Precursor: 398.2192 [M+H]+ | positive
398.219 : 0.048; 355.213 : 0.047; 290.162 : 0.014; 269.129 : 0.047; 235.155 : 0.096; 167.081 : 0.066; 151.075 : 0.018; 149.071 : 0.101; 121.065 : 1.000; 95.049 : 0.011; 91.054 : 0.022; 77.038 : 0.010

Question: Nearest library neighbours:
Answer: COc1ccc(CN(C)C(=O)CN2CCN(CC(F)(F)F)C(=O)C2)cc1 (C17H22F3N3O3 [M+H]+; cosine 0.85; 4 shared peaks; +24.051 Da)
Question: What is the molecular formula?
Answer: C21H27N5O3
Question: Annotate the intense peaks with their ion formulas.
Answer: 235.155 C12H19N4O+; 149.071 C8H9N2O+; 121.065 C8H9O+
Question: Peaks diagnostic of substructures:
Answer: 121.065 = methoxybenzyl, 91.054 = benzyl/tropylium
Question: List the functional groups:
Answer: amide; methoxy; urea; benzene ring; piperazine; pyrazole
Question: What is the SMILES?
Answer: COc1ccc(CNC(=O)N2CCN(C(=O)c3cc4n(n3)CCCC4)CC2)cc1
Question: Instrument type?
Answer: Orbitrap ID-X
Question: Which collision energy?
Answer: NCE 20/30/60 merged
